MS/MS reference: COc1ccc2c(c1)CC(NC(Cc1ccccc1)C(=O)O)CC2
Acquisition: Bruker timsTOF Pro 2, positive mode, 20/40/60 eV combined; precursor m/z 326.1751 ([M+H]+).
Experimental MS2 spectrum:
> 30 %: 161.0970 [C11H13O+]. 5–30 %: 91.0551 [C7H7+] / 103.0552 [C8H7+] / 120.0815 [C8H10N+] / 121.0667 [C8H9O+] / 131.0499 [C9H7O+] / 146.0735 [C10H10O+] / 166.0871 [C9H12NO2+] / 326.1754 [C20H24NO3+]. ≤ 5 %: 105.0705 [C8H9+] / 107.0498 [C7H7O+] / 119.0498 [C8H7O+] / 128.0629 [C10H8+] / 129.0704 [C10H9+].
